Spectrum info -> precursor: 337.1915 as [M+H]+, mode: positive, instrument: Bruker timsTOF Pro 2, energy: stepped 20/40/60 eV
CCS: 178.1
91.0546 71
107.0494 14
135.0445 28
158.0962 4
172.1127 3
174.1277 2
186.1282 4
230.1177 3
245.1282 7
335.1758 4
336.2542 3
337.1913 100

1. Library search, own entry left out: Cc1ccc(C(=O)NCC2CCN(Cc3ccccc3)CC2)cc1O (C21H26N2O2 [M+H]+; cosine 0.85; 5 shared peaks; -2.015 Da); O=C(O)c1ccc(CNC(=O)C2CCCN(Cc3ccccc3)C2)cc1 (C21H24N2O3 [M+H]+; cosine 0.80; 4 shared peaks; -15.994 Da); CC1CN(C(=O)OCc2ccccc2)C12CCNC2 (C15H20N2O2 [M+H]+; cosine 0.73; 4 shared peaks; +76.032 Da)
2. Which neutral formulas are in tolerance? C21H24N2O2 (+1.3 ppm), C16H30FO4P (-7.0 ppm), C13H25FN4O5 (+9.9 ppm); 32 CHNOPSFCl formulas within 10 ppm
3. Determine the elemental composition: C21H24N2O2
4. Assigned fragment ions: 245.1282 C14H17N2O2+; 230.1177 C14H16NO2+; 186.1282 C13H16N+; 158.0962 C11H12N+; 135.0445 C8H7O2+; 107.0494 C7H7O+; 91.0546 C7H7+
5. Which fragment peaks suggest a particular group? 91.0546 = benzyl/tropylium
6. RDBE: 11
7. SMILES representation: C1C2CCN(Cc3ccccc3)C2CN1Cc1ccc(C(=O)O)cc1
